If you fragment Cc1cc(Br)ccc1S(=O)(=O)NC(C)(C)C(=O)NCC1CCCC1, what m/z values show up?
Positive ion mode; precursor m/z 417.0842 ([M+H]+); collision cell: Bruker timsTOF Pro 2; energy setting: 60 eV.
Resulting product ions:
83.0858	6	C6H11+
89.0392	13	C7H5+
90.0473	15	C7H6+
110.0194	7	C6H6S+
140.1446	22	C9H18N+
168.9656	100	C7H6Br+
Collision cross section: 193.6
